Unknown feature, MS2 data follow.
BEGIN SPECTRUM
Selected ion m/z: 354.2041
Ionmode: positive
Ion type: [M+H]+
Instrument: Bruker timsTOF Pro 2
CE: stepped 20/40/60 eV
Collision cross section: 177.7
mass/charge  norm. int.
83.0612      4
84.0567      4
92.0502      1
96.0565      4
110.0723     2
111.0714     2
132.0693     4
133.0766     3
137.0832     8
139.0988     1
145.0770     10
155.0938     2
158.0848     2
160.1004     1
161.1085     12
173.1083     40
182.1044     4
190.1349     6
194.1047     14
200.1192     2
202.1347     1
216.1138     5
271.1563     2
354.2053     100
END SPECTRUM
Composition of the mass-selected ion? C18H24N7O+. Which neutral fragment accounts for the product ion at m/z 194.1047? C10H12N2. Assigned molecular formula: C18H23N7O. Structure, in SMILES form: n1nc2n(c1C)CC(C(=O)NCCc1nc3ccccc3n1CC)NC2.
